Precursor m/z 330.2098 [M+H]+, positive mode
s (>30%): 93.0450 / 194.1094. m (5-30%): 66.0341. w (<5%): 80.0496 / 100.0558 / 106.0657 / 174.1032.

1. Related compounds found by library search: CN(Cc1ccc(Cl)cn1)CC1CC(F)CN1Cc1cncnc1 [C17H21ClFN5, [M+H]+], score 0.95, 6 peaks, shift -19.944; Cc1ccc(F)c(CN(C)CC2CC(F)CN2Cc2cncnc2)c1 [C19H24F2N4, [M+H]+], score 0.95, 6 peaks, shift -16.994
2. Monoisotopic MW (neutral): 329.2016
3. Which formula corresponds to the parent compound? C18H24FN5
4. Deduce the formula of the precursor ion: C18H25FN5+
5. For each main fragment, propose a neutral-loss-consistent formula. 194.1094 C10H13FN3+; 93.0450 C5H5N2+; 66.0341 C4H4N+
6. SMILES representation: c1(CN2CC(F)CC2CN(C)Cc2ncccc2C)cncnc1
7. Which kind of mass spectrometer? Bruker timsTOF Pro 2
8. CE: 40 eV
9. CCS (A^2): 171.2
